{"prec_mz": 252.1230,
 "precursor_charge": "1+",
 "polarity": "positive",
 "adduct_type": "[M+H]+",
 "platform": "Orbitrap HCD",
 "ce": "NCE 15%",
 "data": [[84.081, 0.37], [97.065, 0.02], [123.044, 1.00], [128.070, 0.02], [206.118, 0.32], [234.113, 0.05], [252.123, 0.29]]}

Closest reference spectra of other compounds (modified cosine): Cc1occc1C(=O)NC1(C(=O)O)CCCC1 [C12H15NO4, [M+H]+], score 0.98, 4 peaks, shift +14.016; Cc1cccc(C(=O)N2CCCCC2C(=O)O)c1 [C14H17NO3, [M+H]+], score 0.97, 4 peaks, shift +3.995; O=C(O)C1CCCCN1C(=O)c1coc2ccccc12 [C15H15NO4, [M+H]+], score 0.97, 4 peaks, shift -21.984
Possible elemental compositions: C13H17NO4 (-0.1 ppm), C7H18N5O3P (+4.0 ppm), C10H18FNO5 (-4.7 ppm); 5 CHNOPSFCl formulas within 5 ppm
What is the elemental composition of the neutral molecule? C13H17NO4
Report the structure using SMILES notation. Cc1cc(C)c(C(=O)N2CCCCC2C(=O)O)o1
